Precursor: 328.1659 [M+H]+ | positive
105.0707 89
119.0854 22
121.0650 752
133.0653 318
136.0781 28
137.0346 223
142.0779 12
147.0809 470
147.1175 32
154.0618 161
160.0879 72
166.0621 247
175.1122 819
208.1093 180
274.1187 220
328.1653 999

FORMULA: C18H21N3O3
PRECURSOR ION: C18H22N3O3+
FRAGMENTS: 175.1122 C12H15O+, 147.0809 C10H11O+, 121.0650 C8H9O+
RDBE: 10
SMILES: Cc1ccc(CNC(=O)c2ccc(=O)n(C)n2)c(OCC2CC2)c1
INSTRUMENT: Bruker timsTOF Pro 2
COLLISION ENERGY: 20 eV
CCS: 189.5
